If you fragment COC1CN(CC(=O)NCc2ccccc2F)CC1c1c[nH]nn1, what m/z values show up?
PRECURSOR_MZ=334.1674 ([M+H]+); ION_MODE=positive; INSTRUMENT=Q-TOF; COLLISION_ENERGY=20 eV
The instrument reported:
334.168 = 100 [C16H21FN5O2+]
181.109 = 68 [C8H13N4O+]
112.076 = 7 [C6H10NO+]
121.077 = 6
274.135 = 5
289.136 = 5
108.069 = 3
149.076 = 3
302.142 = 3 [C15H17FN5O+]
109.046 = 3 [C7H6F+]
195.094 = 2 [C10H12FN2O+]
